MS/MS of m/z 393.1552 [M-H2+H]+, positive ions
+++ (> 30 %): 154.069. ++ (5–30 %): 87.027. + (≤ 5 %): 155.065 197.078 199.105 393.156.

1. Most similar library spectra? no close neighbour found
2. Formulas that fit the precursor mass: C19H24F2N4OS (-0.8 ppm), C13H23F5N4O4 (-0.9 ppm), C14H19F5N8 (-4.3 ppm); 118 CHNOPSFCl formulas within 10 ppm
3. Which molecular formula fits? C19H24F2N4OS
4. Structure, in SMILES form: Cc1nc(C(C)(C)NC(=O)NC2CCN(c3c(F)cccc3F)C2)sc1C
5. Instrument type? Bruker timsTOF Pro 2
6. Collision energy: 20/40/60 eV combined
7. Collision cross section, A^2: 192.1
